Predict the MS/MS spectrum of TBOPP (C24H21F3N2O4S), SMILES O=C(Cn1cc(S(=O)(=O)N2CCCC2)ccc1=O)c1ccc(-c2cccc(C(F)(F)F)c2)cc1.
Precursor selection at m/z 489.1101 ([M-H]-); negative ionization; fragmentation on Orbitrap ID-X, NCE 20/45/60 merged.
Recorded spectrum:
63.9620(23) [O2S-] 64.9698(44) [HO2S-] 81.0215(4) 95.0133(3) 134.0277(39) [C4H8NO2S-] 214.0537(2) 354.0729(5) 355.0809(7) 489.1083(100) [C24H20F3N2O4S-]
